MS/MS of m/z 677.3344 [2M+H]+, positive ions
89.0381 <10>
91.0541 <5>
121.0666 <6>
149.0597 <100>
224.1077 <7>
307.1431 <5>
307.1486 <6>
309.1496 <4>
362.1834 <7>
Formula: C20H22N2O3
Smiles: COCc1cccc(C(=O)N(C)C2CCN(c3ccccc3)C2=O)c1
Instrument: Bruker timsTOF Pro 2
Collision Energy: 60 eV
Ccs: 255.7
